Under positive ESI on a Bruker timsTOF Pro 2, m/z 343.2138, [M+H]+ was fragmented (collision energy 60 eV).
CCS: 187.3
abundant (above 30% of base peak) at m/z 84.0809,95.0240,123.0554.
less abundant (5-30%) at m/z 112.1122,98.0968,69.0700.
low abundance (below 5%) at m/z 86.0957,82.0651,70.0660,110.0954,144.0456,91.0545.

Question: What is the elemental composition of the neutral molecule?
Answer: C19H26N4O2
Question: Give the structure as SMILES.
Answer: CCn1cc(C(=O)Nc2ccc(OCCN3CCC(C)C3)cc2)cn1
